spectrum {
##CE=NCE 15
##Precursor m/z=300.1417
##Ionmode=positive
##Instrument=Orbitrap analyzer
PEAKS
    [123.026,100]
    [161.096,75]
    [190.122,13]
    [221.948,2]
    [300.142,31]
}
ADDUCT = [M+H-H2O]+
NEUTRAL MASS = 317.1449
FORMULA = C18H23NO2S
FRAGMENTS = 190.122 C12H16NO+; 161.096 C11H13O+; 123.026 C7H7S+
SMILES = CC(C)(C)c1ccc(C(=O)NCCC(O)c2cccs2)cc1
